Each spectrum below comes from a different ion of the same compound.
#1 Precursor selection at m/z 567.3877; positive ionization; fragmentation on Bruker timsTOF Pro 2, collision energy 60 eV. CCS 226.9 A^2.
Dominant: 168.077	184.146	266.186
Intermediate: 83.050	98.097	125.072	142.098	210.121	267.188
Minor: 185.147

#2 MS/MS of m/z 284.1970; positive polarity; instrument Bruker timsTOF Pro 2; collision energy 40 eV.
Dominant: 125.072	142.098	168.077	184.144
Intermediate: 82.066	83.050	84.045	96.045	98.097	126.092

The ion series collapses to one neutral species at 283.1902 from 567.3877 as [2M+H]+; 283.1897 from 284.1970 as [M+H]+.
1. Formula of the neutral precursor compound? C14H25N3O3
2. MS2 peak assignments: from the [M+H]+ precursor, 184.144 C9H18N3O+, 168.077 C7H10N3O2+, 142.098 C6H12N3O+, 125.072 C6H9N2O+, 82.066 C5H8N+
3. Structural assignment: CC(C)N1C(=O)NC2CN(C(=O)CC(C)(C)O)CCC21
